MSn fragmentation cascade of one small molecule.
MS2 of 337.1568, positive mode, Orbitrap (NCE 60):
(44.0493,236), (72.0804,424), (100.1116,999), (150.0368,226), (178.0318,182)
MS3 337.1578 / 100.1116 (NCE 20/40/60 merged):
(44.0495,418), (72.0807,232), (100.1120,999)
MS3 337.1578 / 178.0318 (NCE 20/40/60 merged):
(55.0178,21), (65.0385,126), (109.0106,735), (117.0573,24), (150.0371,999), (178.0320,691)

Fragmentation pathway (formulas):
C17H25N2O3S+, minus C11H11NO3S gives C6H14N+
C17H25N2O3S+, minus C8H17NO2 gives C9H8NOS+
Q: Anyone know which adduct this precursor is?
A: [M+H]+
Q: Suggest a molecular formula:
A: C17H24N2O3S
Q: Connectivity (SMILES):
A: CCN(CC)CCOC(=O)CC1(C)Sc2ccccc2NC1=O
